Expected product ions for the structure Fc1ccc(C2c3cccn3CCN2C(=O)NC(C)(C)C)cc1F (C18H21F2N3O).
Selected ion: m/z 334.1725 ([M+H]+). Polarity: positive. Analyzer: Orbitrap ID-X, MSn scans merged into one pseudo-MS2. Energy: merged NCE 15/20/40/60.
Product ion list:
| m/z | rel. int. | ion |
|---|---|---|
| 235.1043 | 999 | C13H13F2N2+ |
| 87.0550 | 354 | C3H7N2O+ |
| 94.0649 | 331 | C6H8N+ |
| 127.0352 | 280 | C7H5F2+ |
| 218.0777 | 251 | C13H10F2N+ |
| 67.0541 | 115 |  |
| 143.1177 | 92 | C7H15N2O+ |
| 80.0493 | 85 | C5H6N+ |
| 334.1731 | 83 | C18H22F2N3O+ |
| 151.0353 | 72 | C9H5F2+ |
| 44.0494 | 58 | C2H6N+ |
| 192.0619 | 53 | C11H8F2N+ |
| 96.0442 | 47 | C5H6NO+ |
| 101.0196 | 36 |  |
| 141.0509 | 33 |  |
| 93.0572 | 33 | C6H7N+ |
| 53.0385 | 30 | C4H5+ |
| 78.0337 | 30 | C5H4N+ |
| 65.0385 | 29 | C5H5+ |
| 203.0541 | 29 | C12H7F2N+ |
